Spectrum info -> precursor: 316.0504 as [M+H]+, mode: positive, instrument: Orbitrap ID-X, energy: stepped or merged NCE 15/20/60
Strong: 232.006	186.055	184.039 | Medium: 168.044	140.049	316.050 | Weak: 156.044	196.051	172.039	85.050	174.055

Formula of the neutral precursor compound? C13H9N5O3S. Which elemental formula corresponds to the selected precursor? C13H10N5O3S+. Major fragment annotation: 232.006 C11H6NO3S+, 168.044 C11H6NO+. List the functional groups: lactam, sulfonamide, benzene ring. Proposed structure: O=C1Nc2ccc(S(=O)(=O)Nc3ncn[nH]3)c3cccc1c23.
